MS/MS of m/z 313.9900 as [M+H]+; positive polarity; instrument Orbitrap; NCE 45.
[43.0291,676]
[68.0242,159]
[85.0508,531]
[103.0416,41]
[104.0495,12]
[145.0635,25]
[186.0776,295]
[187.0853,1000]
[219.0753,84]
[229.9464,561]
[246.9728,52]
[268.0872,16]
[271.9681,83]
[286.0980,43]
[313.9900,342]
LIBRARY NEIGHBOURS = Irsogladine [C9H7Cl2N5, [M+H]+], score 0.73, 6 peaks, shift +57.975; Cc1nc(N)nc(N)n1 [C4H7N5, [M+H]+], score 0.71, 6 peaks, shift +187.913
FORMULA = C9H8IN5
FRAGMENTS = 187.0853 C9H9N5+; 186.0776 C9H8N5+
NEUTRAL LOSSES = I (an iodine radical) to 187.0853; HI (hydrogen iodide) to 186.0776
SMILES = Nc1nc(N)nc(-c2ccc(I)cc2)n1
